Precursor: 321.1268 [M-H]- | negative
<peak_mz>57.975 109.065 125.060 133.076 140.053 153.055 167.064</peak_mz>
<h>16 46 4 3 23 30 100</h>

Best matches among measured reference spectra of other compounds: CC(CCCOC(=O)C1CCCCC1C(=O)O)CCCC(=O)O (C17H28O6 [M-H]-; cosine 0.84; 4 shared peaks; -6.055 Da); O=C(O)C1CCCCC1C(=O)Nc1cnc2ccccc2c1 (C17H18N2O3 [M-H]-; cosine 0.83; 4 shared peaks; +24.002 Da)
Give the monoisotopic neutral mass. 322.1351
What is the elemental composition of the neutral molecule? C16H22N2O3S
Calculated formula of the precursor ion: C16H21N2O3S-
Annotate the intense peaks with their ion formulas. 167.064 C8H11N2S-, 153.055 C8H9O3-, 109.065 C7H9O-
Notes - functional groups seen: carboxylic acid, amide, thiazole
Which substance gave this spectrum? 2-[(6-methyl-4,5,6,7-tetrahydro-1,3-benzothiazol-2-yl)carbamoyl]cyclohexanecarboxylic acid
Structure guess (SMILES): C1(C(=O)Nc2nc3c(s2)CC(C)CC3)CCCCC1C(=O)O
MS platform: Orbitrap ID-X
CE: NCE 60
